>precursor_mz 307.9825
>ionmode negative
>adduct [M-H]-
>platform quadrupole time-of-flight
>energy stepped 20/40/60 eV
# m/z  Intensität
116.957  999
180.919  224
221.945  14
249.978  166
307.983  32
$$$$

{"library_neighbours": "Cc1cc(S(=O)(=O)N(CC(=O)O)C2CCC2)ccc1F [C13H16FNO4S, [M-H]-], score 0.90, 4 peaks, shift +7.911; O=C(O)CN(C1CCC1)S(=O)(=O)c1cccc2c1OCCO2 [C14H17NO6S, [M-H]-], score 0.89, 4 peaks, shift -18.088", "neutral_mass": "308.9896", "formula": "C10H12ClNO4S2", "groups": "carboxylic acid, sulfonamide, thiophene, aryl chloride", "smiles": "O=C(O)CN(C1CCC1)S(=O)(=O)c1sccc1Cl"}
